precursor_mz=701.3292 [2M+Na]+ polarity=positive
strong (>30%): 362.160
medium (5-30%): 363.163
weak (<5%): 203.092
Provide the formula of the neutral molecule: C18H21N5O2
Groups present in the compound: amide, benzene ring
What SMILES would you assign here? CC(=O)N1Cc2ccccc2CC1C(=O)Nc1nnc(C)n1C1CC1
Instrument: Bruker timsTOF Pro 2
CE: 40 eV
CCS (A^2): 263.7
